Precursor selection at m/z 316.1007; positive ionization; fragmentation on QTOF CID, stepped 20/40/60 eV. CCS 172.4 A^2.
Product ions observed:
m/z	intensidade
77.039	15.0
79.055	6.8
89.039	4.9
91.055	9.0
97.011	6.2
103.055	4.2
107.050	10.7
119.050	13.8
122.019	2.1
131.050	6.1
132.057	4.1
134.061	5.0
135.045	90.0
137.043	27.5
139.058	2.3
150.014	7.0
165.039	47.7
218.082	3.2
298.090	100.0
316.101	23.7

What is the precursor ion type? [M+H]+. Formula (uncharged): C17H17NO3S. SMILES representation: Cc1ccsc1C1CC1C(=O)NCc1cccc(C(=O)O)c1.
